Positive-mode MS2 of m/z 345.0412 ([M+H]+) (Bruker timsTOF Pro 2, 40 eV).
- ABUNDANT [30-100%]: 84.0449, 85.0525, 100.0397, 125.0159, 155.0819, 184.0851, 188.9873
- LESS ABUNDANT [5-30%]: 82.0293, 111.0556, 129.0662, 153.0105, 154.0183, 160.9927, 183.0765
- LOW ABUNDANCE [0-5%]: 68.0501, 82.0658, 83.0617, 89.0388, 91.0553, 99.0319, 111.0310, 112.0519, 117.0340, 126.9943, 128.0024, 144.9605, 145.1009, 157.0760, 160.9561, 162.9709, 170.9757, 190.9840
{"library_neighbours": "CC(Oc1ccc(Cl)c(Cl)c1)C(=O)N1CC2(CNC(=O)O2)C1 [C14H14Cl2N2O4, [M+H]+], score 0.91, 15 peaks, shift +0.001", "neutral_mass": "344.0331", "formula": "C14H14Cl2N2O4", "fragments": "188.9873 C8H7Cl2O+; 184.0851 C8H12N2O3+; 155.0819 C7H11N2O2+; 100.0397 C4H6NO2+; 85.0525 C4H7NO+", "groups": "amide; carbamate; benzene ring; aryl chloride", "smiles": "c1cc(Cl)cc(Cl)c1OC(C)C(=O)N1CC2(CNC(=O)O2)C1"}
